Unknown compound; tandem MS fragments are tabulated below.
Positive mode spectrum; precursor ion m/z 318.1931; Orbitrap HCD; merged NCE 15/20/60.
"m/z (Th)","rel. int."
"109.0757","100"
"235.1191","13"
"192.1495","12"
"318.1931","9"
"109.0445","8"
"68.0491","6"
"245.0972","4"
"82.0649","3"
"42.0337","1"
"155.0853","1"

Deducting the [M+H]+ adduct from the precursor gives 318.1931 - 1.0073 = 317.1858 Da.
formula_candidates=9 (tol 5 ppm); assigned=C16H23N5O2; error=+2.0 ppm; rdbe=8
Diagnostic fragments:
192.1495 C11H18N3+, loss of C5H6N2O2
109.0757 C6H9N2+, loss of C10H15N3O2
68.0491 C4H6N+, loss of C12H18N4O2
Possible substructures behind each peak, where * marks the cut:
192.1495 *C1CCN(Cc2cn(C)nc2C)CC1
109.0757 *Cc1cn(C)nc1C
Solution: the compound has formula C16H23N5O2 and SMILES C1CN(Cc2cn(C)nc2C)CCC1Oc1ncc(OC)cn1.
